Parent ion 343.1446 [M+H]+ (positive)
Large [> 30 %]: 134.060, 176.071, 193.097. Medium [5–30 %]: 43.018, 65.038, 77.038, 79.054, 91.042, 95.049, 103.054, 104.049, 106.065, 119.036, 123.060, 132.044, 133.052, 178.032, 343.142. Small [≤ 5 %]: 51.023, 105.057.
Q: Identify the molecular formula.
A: C19H19FN2O3
Q: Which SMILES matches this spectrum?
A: c1(CNC(=O)CCc2ccccc2F)ccc(-c2c(C)noc2C)o1
Q: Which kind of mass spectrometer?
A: Orbitrap ID-X, MSn scans merged into one pseudo-MS2
Q: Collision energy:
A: merged NCE 15/20/40/60
